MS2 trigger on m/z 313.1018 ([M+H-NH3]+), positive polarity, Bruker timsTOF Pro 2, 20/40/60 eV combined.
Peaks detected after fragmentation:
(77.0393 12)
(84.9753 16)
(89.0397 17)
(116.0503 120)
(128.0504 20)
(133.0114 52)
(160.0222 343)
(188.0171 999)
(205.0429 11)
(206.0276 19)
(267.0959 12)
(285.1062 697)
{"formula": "C17H19N3O2S", "groups": "amide, benzene ring, thiazole", "smiles": "NC(=O)C1(NC(=O)c2csc(-c3ccccc3)n2)CCCCC1"}
